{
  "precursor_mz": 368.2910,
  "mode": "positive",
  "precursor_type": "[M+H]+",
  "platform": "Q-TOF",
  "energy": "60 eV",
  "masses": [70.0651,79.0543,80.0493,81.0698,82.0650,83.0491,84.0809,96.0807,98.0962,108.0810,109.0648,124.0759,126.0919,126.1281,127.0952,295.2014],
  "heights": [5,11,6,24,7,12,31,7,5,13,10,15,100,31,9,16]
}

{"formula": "C20H37N3O3", "smiles": "CCCC1(O)CCN(C(=O)CC2CCCN(C(=O)NCC(C)C)C2)CC1"}
